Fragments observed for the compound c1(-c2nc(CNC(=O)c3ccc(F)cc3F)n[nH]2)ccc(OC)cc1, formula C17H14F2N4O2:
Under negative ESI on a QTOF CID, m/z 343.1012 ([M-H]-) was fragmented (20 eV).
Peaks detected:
135.0371:16 254.0694:4 268.0879:2 296.0836:35 303.0851:4 308.0607:5 308.0702:19 323.0933:100
